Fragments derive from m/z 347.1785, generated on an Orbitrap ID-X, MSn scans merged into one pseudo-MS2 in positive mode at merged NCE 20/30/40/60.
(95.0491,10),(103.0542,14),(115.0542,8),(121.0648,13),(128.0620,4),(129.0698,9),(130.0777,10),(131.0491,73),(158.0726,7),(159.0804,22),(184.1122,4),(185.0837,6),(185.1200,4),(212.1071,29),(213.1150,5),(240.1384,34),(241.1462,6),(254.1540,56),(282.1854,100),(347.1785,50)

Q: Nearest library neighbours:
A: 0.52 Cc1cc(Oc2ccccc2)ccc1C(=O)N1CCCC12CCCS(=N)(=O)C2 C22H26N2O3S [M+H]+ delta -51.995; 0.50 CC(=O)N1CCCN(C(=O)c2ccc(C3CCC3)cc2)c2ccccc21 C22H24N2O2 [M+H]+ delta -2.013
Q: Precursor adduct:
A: [M+H]+
Q: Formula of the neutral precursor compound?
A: C19H26N2O2S
Q: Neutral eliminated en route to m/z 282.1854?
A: H3NOS
Q: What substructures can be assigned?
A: amide, benzene ring, pyrrolidine
Q: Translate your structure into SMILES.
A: N=S1(=O)CCCC2(CCCN2C(=O)c2cccc(C3CCC3)c2)C1
